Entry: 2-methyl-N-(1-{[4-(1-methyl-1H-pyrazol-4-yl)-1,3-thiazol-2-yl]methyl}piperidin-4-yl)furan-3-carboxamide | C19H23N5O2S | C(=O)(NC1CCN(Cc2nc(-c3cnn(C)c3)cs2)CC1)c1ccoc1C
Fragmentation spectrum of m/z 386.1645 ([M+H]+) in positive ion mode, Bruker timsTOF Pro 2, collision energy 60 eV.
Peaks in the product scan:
MZ: 109.029 138.025 178.044 178.087
Height: 100 21 3 8
